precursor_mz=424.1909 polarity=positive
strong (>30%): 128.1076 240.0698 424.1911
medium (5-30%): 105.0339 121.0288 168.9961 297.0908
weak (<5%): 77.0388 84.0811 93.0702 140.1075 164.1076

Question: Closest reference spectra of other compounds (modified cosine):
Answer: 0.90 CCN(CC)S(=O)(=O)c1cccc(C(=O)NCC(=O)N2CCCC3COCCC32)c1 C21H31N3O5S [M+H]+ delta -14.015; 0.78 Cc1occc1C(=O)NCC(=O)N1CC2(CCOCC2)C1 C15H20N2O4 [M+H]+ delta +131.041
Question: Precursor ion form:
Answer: [M+H]+
Question: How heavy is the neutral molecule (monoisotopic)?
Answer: 423.1828
Question: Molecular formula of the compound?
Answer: C20H29N3O5S
Question: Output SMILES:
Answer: CCN(CC)S(=O)(=O)c1cccc(C(=O)NCC(=O)N2C3CCC2CC(O)C3)c1
Question: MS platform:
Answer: Bruker timsTOF Pro 2
Question: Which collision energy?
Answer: stepped 20/40/60 eV
Question: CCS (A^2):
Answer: 212.0
